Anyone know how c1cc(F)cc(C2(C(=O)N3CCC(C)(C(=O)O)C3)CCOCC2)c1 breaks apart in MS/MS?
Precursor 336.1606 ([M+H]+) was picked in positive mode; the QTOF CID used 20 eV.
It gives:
179.087 100 C11H12FO+
336.162 91 C18H23FNO4+
130.087 10 C6H12NO2+
161.077 7 C11H10F+
135.061 4 C9H8F+
149.077 4 C10H10F+
112.077 3 C6H10NO+
Collision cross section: 169.4
